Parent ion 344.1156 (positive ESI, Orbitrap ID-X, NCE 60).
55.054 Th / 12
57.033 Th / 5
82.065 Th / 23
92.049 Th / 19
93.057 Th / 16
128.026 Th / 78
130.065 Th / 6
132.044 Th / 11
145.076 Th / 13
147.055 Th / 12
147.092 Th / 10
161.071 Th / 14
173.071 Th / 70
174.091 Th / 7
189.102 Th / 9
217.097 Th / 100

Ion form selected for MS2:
[M+H]+
Top-ranked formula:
C18H18ClN3O2
Identify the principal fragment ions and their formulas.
217.097 C12H13N2O2+, 173.071 C10H9N2O+, 128.026 C6H7ClN+
Candidate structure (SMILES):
O=C(Nc1cccc(N2CCCCC2=O)c1)Nc1ccccc1Cl
